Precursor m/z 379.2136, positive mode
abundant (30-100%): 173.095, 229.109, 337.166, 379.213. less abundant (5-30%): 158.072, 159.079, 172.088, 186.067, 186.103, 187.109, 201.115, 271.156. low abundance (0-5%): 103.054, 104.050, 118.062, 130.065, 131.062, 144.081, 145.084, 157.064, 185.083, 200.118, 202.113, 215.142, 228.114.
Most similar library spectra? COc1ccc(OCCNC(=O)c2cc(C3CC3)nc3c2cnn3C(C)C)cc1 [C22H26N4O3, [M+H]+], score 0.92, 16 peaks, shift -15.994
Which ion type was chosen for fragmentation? [M+H]+
Monoisotopic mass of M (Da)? 378.2056
Formulas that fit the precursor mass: C16H32Cl2N6 (-0.6 ppm), C22H26N4O2 (+2.0 ppm), C20H31N2O3P (-2.4 ppm), C19H32F2O3S (+6.1 ppm), C17H24F2N8 (-7.6 ppm); 52 CHNOPSFCl formulas within 10 ppm
Best-fit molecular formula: C22H26N4O2
What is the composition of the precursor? C22H27N4O2+
NEUTRAL_LOSSES: C3H6 (propene) to 337.166
Molecule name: 6-cyclopropyl-N-[2-(3-methylphenoxy)ethyl]-1-(propan-2-yl)-1H-pyrazolo[3,4-b]pyridine-4-carboxamide
Give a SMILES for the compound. Cc1cccc(OCCNC(=O)c2cc(C3CC3)nc3c2cnn3C(C)C)c1
Instrument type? Bruker timsTOF Pro 2
CE: stepped 20/40/60 eV
Collision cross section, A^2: 199.7
